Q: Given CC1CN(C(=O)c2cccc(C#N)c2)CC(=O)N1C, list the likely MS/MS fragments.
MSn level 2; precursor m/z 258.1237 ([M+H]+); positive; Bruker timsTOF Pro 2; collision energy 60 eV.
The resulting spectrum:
130.0405 Th / 10, 130.0299 Th / 13 C8H4NO+, 102.0340 Th / 100 C7H4N+, 76.0184 Th / 6, 75.0228 Th / 18 C6H3+, 74.0158 Th / 6 C6H2+
CCS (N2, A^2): 165.8
